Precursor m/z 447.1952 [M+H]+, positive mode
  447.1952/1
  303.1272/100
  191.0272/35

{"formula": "C24H26N6OS", "precursor_ion": "C24H27N6OS+", "smiles": "C(CN1CCN(C(=O)c2sc(-n3cccc3)nc2C)CC1)n1ccnc1-c1ccccc1", "instrument": "Orbitrap ID-X", "collision_energy": "30% (normalized)"}
